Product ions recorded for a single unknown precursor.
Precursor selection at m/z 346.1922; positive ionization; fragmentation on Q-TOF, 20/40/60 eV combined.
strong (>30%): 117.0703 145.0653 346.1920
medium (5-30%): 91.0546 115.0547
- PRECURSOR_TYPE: [M+H]+
- What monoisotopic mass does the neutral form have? 345.1841
- Can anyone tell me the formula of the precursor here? C22H24N3O+
- MS2 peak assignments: 145.0653 C10H9O+; 117.0703 C9H9+; 115.0547 C9H7+; 91.0546 C7H7+
- m/z 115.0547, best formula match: C9H7+
- Neutral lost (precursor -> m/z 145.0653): C12H15N3
- Characteristic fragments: 91.0546 = benzyl/tropylium
- What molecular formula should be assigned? C22H23N3O
- Sum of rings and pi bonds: 13
- What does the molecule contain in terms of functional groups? amide; benzene ring; piperidine; imidazole
- Identify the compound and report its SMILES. O=C(c1ccc2c(c1)CCC2)N1CCC(c2nc3ccccc3[nH]2)CC1
